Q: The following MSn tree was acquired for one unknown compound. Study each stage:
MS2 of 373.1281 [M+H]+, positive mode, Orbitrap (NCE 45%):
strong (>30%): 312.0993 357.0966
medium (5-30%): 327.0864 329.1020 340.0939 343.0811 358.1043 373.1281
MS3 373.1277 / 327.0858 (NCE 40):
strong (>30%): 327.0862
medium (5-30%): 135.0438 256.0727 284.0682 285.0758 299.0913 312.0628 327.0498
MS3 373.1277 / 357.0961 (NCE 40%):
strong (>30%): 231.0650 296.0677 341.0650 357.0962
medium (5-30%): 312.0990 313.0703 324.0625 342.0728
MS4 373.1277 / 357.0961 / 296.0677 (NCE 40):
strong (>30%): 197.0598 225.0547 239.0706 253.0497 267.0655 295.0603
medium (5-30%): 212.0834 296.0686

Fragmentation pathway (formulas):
C20H21O7+, minus C2H6O gives C18H15O6+
C20H21O7+, minus CH4 gives C19H17O7+, minus C2H5O2 gives C17H12O5+
Q: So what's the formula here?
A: C20H20O7
Q: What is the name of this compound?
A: Quercetin pentamethyl ether
Q: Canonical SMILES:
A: COc1cc(OC)c2c(=O)c(OC)c(-c3ccc(OC)c(OC)c3)oc2c1
Q: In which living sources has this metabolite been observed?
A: Kaempferia parviflora, Melicope triphylla, Melicope subunifoliolata
